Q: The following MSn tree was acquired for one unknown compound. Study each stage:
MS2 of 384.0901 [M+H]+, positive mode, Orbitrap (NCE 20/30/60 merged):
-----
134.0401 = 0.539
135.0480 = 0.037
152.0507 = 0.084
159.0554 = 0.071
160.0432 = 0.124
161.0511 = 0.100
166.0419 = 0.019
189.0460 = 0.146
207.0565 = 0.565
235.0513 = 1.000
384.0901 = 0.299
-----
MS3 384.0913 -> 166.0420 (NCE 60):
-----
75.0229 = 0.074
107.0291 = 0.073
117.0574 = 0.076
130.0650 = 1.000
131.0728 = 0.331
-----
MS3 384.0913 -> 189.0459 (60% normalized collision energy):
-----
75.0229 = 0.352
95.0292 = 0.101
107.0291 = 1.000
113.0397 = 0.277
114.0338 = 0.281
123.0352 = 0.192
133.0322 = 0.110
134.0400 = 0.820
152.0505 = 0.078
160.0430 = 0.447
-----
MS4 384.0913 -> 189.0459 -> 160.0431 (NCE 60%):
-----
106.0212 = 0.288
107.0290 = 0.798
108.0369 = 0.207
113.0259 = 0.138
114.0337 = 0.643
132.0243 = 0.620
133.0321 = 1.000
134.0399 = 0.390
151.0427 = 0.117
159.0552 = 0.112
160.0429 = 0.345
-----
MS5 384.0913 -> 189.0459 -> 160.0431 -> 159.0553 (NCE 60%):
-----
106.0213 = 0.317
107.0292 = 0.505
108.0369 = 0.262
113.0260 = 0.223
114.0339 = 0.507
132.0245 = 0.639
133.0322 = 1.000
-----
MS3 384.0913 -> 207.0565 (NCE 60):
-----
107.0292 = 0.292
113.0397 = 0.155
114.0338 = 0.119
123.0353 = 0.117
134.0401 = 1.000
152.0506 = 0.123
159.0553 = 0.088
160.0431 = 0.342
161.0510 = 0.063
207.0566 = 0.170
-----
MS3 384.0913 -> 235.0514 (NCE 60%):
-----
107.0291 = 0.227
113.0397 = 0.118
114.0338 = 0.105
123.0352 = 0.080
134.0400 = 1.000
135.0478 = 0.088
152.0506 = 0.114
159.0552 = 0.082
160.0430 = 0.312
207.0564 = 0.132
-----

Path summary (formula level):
C20H16ClFN3O2+ -(C11H7FN2O2)-> C9H9ClN+
C20H16ClFN3O2+ -(C10H10ClNO)-> C10H6FN2O+ -(CHO)-> C9H5FN2+
{"formula": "C20H15ClFN3O2", "smiles": "O=C(c1nn(-c2ccc(F)cc2)ccc1=O)N1CCCc2cc(Cl)ccc21"}
